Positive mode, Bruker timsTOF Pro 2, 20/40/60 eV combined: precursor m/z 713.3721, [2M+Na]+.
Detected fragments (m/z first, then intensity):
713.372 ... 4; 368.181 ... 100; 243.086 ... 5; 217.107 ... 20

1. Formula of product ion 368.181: C16H23N7NaO2+
2. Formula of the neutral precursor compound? C16H23N7O2
3. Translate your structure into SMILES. CC(C)n1ccc(NC(=O)NC2CCCN(c3ccn(C)n3)C2=O)n1
